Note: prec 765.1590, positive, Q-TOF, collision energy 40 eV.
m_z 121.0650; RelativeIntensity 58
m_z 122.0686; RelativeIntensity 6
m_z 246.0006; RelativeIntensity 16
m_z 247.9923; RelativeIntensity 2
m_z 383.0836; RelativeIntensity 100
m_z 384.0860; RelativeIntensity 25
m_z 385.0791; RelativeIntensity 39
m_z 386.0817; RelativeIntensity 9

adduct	[2M+H]+
formula	C17H19ClN2O4S
fragments	121.0650 C8H9O+
smiles	COc1cccc(CNC(=O)c2cc(S(=O)(=O)N(C)C)ccc2Cl)c1
